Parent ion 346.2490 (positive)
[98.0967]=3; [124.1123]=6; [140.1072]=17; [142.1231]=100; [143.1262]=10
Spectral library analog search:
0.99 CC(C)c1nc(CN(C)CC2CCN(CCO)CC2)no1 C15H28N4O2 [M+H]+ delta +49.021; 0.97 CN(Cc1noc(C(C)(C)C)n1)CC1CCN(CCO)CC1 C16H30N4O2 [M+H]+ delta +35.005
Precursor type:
[M+H]+
Monoisotopic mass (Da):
345.2416
So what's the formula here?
C20H31N3O2
Note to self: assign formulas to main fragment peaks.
142.1231 C8H16NO+; 140.1072 C8H14NO+; 124.1123 C8H14N+
Assigned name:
2-({[1-(2-hydroxyethyl)piperidin-4-yl]methyl}amino)-1-(1,2,3,4-tetrahydroisoquinolin-2-yl)propan-1-one
What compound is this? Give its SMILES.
CC(NCC1CCN(CCO)CC1)C(=O)N1CCc2ccccc2C1
Instrument:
Bruker timsTOF Pro 2
Energy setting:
40 eV
Collision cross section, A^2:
184.1
